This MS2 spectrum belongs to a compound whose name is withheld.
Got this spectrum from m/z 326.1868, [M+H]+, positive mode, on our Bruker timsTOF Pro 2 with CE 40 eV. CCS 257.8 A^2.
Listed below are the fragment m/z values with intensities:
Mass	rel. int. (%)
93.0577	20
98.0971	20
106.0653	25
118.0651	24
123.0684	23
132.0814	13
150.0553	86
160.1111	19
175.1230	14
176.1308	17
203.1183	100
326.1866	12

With [M+H]+ as the ion type, we get M = 326.1868 - 1.0073 = 325.1795.
Taking C19H23N3O2 from the 27 candidates at 10 ppm (+1.5 ppm error, RDBE 10).
What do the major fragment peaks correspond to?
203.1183 C12H15N2O+, loss of C7H9NO
150.0553 C8H8NO2+, loss of C11H16N2
123.0684 C7H9NO+, loss of C12H15N2O
118.0651 C8H8N+, loss of C11H16N2O2
106.0653 C7H8N+, loss of C12H16N2O2
98.0971 C6H12N+, loss of C13H12N2O2
93.0577 C6H7N+, loss of C13H17N2O2
Rough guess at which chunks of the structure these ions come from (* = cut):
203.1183 *C(=O)N1CCCCCC1c1ccncc1
150.0553 *C(=O)Cc1ccc(OC)cn1
123.0684 *Cc1ccc(OC)cn1
118.0651 *CCC(*)c1ccncc1
Best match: COc1ccc(CC(=O)N2CCCCCC2c2ccncc2)nc1 [C19H23N3O2]
